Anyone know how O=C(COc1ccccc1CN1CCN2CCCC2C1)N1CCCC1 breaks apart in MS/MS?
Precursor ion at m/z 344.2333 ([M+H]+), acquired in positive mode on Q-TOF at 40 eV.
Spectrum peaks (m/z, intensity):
**HIGH (above 30% of base peak)** 112.076 [C6H10NO+]	121.066 [C8H9O+]	190.123 [C12H16NO+]
**MID (5-30%)** 70.065 [C4H8N+]	84.081 [C5H10N+]	91.055 [C7H7+]	218.118 [C13H16NO2+]	344.233 [C20H30N3O2+]
Ion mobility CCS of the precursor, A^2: 182.8
